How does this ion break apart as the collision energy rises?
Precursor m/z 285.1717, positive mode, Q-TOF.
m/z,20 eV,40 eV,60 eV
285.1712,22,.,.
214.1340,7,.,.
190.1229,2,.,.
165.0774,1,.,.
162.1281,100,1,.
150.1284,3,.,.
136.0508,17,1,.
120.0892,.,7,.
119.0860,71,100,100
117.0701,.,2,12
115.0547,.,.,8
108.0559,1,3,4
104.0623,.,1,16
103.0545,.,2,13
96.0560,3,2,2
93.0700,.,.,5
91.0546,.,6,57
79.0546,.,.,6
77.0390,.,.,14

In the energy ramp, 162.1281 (C11H16N+) starts as the base peak and 119.0860 (C9H11+) ends as it.
Precursor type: [M+H]+. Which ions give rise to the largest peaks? 162.1281 C11H16N+, 136.0508 C6H6N3O+, 119.0860 C9H11+, 117.0701 C9H9+, 104.0623 C8H8+, 103.0545 C8H7+, 91.0546 C7H7+, 77.0390 C6H5+. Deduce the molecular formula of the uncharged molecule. C16H20N4O. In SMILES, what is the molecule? Cc1cc(C)cc(CN(C)CC(=O)Nc2cccnn2)c1. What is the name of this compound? 2-{[(3,5-dimethylphenyl)methyl](methyl)amino}-N-(pyridazin-3-yl)acetamide.
